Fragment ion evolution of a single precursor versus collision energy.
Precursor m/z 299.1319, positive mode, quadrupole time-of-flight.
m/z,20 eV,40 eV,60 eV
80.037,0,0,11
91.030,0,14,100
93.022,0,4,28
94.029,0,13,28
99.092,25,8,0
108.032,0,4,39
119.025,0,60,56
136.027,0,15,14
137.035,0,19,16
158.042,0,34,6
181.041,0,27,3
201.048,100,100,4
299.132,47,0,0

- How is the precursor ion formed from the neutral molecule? [M+H]+
- Dominant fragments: 201.048 C8H7F2N2O2+; 181.041 C8H6FN2O2+; 158.042 C7H6F2NO+; 137.035 C6H5N2O2+; 136.027 C6H4N2O2+; 99.092 C5H11N2+; 94.029 C5H4NO+; 80.037 C4H4N2+
- State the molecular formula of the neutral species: C13H16F2N4O2
- Structure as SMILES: CC(CC#N)N(C)C(=O)Nc1cccc(OCC(F)F)n1
